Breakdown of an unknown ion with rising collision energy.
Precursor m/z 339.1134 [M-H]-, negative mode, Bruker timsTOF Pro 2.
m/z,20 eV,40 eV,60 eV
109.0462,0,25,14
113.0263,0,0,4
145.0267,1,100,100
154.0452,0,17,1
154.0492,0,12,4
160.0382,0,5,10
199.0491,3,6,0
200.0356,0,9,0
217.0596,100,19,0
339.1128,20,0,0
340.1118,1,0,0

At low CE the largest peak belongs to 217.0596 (C9H8F3N2O-); by high CE, 145.0267 (C7H4F3-) is largest.
Fragments: 217.0596 C9H8F3N2O-; 145.0267 C7H4F3-; 109.0462 C7H6F-
Formula: C17H16F4N2O
Smiles: C(F)(F)(F)c1ccc(NCC(=O)NCCc2ccc(F)cc2)cc1
